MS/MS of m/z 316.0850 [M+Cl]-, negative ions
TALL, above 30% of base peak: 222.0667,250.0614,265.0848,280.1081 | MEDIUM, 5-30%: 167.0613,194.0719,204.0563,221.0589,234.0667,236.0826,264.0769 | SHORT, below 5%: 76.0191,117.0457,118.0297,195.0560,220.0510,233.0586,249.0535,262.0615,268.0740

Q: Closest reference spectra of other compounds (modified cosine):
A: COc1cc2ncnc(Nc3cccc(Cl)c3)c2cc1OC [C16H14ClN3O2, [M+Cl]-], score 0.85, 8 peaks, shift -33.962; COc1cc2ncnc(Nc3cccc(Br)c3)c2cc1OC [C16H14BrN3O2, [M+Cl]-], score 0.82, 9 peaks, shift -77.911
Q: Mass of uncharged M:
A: 281.1164
Q: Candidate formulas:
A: C11H15F4N3O (+1.7 ppm), C8H16F5N3O2 (-2.4 ppm), C9H12FN9O (+2.5 ppm), C16H15N3O2 (-2.9 ppm), C9H20FN5S2 (+4.2 ppm); 11 CHNOPSFCl formulas within 5 ppm
Q: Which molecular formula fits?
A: C16H15N3O2
Q: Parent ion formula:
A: C16H15ClN3O2-
Q: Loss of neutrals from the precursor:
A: ClH (hydrogen chloride) to 280.1081
Q: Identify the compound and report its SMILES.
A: COc1cc2ncnc(Nc3ccccc3)c2cc1OC
Q: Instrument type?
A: Orbitrap ID-X, MSn scans merged into one pseudo-MS2
Q: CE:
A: NCE 15/20/40/60 merged
